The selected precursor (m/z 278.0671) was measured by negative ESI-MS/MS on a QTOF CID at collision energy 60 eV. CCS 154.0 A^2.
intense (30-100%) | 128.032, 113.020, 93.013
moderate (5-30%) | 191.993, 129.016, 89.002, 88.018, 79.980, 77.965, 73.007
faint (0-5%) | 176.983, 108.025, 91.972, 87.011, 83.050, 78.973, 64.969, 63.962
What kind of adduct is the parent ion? [M-H]-
Deduce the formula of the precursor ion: C11H14F2NO3S-
What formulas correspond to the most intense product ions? 191.993 C9H3FNOS-; 176.983 C6H3F2O2S-; 113.020 C6H3F2-; 93.013 C6H2F-; 79.980 H2NO2S-; 78.973 HNO2S-; 77.965 NO2S-; 73.007 C6H-
Which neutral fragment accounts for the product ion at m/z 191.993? C2H11FO2
Predicted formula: C11H15F2NO3S
Compute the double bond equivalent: 4
What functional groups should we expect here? alcohol, sulfonamide, benzene ring, aryl fluoride
What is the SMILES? CCC(CCO)NS(=O)(=O)c1ccc(F)c(F)c1
